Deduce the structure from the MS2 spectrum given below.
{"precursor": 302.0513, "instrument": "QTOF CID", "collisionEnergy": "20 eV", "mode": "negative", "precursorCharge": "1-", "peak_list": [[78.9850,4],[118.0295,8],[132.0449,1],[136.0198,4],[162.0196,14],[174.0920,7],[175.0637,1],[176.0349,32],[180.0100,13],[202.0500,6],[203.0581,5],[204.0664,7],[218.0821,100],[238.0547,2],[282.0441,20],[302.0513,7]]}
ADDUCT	[M-H]-
FORMULA	C12H14FNO5S
SMILES	CC(C)(C(=O)Nc1cc(C(=O)O)ccc1F)S(C)(=O)=O
